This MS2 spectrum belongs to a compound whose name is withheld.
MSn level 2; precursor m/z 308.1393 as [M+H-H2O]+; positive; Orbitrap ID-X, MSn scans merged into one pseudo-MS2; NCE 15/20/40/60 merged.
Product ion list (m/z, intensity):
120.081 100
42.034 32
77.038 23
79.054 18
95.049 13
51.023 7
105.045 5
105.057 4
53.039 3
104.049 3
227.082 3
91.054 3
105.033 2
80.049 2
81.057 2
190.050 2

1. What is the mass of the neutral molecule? 325.1426
2. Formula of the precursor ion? C18H18N3O2+
3. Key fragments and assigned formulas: 120.081 C8H10N+; 105.057 C7H7N+; 104.049 C7H6N+; 95.049 C6H7O+; 79.054 C6H7+; 77.038 C6H5+; 51.023 C4H3+; 42.034 C2H4N+
4. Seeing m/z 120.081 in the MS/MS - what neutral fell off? C10H8N2O2
5. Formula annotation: C18H19N3O3
6. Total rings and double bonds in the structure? 11
7. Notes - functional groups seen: amide; alcohol; benzene ring
8. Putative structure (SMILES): Cn1cccc1C(O)CCNC(=O)c1cc(-c2ccccc2)on1
